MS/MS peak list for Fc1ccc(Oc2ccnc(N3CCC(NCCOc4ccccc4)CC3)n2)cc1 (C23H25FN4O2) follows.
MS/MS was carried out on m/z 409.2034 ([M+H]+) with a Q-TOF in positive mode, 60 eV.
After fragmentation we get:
≤ 5 %: 82.029, 95.029 [C6H4F+], 108.044. 5–30 %: 92.049 [C6H6N+], 106.040 [C5H4N3+], 132.056 [C7H6N3+], 149.052, 175.067, 272.120 [C15H15FN3O+]. > 30 %: 189.047 [C10H6FN2O+], 218.073 [C11H9FN3O+], 244.089 [C13H11FN3O+].
CCS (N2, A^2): 194.8
